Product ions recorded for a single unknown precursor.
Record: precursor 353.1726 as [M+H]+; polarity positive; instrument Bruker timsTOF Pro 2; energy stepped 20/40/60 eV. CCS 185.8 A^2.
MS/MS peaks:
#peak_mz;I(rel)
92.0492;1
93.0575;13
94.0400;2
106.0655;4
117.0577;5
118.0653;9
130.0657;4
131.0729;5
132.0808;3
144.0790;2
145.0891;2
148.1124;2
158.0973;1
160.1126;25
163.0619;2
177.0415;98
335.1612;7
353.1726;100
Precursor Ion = C18H21N6O2+
Neutral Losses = H2O (water) to 335.1612
Formula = C18H20N6O2
Groups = amide, pyridine, pyrrolidine, pyrazole, pyrimidine
Smiles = Cn1nc(C(=O)N2CCCC2CCc2ccccn2)c2nc[nH]c(=O)c21
